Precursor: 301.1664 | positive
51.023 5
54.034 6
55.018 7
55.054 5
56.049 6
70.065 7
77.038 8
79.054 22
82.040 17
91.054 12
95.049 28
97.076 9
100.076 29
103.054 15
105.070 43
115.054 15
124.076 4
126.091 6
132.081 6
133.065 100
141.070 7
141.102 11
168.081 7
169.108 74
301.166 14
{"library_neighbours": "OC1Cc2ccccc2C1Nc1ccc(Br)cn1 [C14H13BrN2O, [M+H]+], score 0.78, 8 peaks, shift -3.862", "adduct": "[M+H]+", "neutral_mass": "300.1586", "formula": "C16H20N4O2", "smiles": "OC1c2ccccc2CC1n1cc(CN2CCOCC2)nn1", "instrument": "Orbitrap ID-X, MSn scans merged into one pseudo-MS2", "collision_energy": "NCE 20/30/40/60 merged"}
